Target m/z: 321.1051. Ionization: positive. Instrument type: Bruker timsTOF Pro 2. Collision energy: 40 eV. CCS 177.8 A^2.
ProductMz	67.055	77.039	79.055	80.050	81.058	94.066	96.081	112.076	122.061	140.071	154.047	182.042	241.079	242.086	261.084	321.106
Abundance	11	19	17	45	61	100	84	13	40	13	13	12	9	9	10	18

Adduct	[M+H]+
Formula	C16H14F2N2O3
Smiles	CC(C)c1nc(C=Cc2c(F)ccc(O)c2F)ncc1C(=O)O
